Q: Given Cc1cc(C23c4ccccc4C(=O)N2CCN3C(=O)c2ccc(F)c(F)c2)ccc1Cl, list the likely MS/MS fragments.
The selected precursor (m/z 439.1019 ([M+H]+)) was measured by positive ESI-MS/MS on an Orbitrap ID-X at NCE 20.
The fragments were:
> 30 %: m/z 184.057 [C9H8F2NO+], 256.053
5–30 %: m/z 151.075, 439.105
